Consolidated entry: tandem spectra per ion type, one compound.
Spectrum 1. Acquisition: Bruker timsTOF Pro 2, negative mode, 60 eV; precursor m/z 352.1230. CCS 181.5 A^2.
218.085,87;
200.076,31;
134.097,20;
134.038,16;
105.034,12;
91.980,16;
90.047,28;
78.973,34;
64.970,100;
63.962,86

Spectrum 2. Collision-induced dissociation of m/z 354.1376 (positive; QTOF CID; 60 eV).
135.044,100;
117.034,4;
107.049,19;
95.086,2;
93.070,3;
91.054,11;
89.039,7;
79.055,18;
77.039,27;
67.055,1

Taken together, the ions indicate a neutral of 353.1303 from 352.1230 as [M-H]-, 353.1303 from 354.1376 as [M+H]+.
Question: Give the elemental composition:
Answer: C17H23NO5S
Question: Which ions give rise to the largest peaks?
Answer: from the [M+H]+ precursor, 135.044 C8H7O2+; 107.049 C7H7O+; 91.054 C7H7+; 79.055 C6H7+; 77.039 C6H5+
Question: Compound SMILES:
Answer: O=C(O)c1cccc(CS(=O)(=O)NCC2CCC3(CCCC3)O2)c1
